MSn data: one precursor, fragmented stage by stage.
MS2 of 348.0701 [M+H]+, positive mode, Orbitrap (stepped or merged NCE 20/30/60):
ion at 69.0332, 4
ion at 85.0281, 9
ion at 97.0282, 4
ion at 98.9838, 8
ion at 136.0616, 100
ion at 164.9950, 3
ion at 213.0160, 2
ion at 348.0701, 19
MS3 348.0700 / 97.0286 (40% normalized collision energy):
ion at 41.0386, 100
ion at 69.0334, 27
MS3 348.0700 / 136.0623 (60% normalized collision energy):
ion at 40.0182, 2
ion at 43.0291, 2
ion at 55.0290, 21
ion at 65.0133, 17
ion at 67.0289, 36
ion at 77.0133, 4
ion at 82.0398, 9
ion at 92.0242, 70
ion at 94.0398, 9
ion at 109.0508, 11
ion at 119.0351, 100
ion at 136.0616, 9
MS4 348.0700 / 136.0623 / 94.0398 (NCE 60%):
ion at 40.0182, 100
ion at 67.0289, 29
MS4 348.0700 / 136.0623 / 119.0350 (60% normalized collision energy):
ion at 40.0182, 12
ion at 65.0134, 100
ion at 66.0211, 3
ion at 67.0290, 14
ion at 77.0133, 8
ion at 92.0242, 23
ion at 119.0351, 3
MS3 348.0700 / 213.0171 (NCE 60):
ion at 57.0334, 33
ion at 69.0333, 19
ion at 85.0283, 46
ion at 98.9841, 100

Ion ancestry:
C10H15N5O7P+, minus C5H10N5O5P gives C5H5O2+
C10H15N5O7P+, minus C5H9O7P gives C5H6N5+, minus CH2N2 gives C4H4N3+
C10H15N5O7P+, minus C5H9O7P gives C5H6N5+, minus H3N gives C5H3N4+
{"formula": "C10H14N5O7P", "smiles": "n1(C2OC(CO)C(OP(=O)(O)O)C2O)cnc2c(N)ncnc21", "name": "3'-Adenylic acid"}
